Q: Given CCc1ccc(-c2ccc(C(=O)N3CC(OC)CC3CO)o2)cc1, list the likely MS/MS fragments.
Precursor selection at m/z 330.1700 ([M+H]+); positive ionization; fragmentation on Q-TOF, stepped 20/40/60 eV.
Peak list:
strong (>30%): 143.087 199.076 330.170
medium (5-30%): 114.092 128.063
weak (<5%): 82.066 115.055 127.055 298.145 312.161
Ion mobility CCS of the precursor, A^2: 182.8
